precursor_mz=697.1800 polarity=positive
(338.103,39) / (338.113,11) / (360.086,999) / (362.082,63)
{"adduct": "[2M+Na]+", "formula": "C14H18F3NO3S", "instrument": "Bruker timsTOF Pro 2", "collision_energy": "20/40/60 eV combined", "ccs": "237.1"}
